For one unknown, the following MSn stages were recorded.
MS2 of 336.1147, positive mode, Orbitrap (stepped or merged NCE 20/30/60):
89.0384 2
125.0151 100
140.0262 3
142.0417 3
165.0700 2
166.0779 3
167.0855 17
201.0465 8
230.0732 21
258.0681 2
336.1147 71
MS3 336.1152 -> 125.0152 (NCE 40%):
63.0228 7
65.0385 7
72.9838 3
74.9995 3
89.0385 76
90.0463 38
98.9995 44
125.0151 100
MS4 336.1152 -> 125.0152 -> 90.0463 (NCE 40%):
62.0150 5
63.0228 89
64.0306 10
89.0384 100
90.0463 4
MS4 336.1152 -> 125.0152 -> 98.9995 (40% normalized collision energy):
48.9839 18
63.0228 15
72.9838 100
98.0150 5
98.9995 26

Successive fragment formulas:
C21H19ClNO+ -(C14H13NO)-> C7H6Cl+ -(Cl)-> C7H6+
C21H19ClNO+ -(C14H13NO)-> C7H6Cl+ -(C2H2)-> C5H4Cl+
Adduct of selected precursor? [M+H]+
Give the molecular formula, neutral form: C21H18ClNO
Assigned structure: O=C(NCc1ccccc1Cl)C(c1ccccc1)c1ccccc1
Annotated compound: N-(2-chlorobenzyl)-2,2-diphenylacetamide
